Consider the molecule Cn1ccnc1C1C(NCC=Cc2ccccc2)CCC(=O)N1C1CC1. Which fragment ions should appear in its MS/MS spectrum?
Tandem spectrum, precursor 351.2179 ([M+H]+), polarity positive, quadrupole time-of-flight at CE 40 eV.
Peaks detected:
83.061|0.10 C4H7N2+
91.055|0.08 C7H7+
95.061|0.19 C5H7N2+
115.055|0.23 C9H7+
117.070|1.00 C9H9+
120.069|0.04 C7H8N2+
138.067|0.06 C6H8N3O+
150.103|0.05 C8H12N3+
183.091|0.03
196.100|0.08 C13H12N2+
197.106|0.05 C13H13N2+
198.116|0.10 C13H14N2+
209.108|0.04 C14H13N2+
210.116|0.11 C14H14N2+
211.123|0.37 C14H15N2+
294.160|0.04 C18H20N3O+
